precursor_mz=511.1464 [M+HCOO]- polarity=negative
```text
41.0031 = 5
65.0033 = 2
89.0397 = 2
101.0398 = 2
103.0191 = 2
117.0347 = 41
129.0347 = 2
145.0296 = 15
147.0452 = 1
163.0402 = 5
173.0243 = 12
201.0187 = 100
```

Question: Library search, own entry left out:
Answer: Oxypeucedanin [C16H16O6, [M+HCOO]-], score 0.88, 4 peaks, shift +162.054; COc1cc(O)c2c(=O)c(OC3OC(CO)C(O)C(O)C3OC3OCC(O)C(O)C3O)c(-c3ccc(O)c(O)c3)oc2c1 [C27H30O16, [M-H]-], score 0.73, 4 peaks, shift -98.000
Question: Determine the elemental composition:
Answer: C22H26O11
Question: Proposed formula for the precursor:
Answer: C23H27O13-
Question: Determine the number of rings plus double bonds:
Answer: 10
Question: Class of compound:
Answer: Phenylpropanoids and polyketides > Coumarins and derivatives > Furanocoumarins
Question: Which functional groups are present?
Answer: alcohol; glycoside; benzene ring; furan
Question: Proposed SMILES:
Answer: CC(C)(OC1OC(CO)C(O)C(O)C1O)C(O)COc1c2ccoc2cc2oc(=O)ccc12
Question: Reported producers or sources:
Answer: Prangos pabularia
Question: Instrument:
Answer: Orbitrap ID-X, MSn scans merged into one pseudo-MS2
Question: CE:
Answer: NCE 15/20/40/60 merged
